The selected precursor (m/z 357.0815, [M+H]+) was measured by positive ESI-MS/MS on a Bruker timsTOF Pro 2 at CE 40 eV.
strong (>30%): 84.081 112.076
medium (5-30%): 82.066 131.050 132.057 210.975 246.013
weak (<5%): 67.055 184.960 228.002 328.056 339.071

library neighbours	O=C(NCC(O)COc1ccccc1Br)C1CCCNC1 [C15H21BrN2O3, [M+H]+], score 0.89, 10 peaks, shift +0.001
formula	C15H21BrN2O3
fragments	246.013 C9H13BrNO2+, 132.057 C9H8O+, 131.050 C9H7O+, 112.076 C6H10NO+, 84.081 C5H10N+
smiles	CC1(C(=O)NCC(O)COc2ccccc2Br)CCNC1
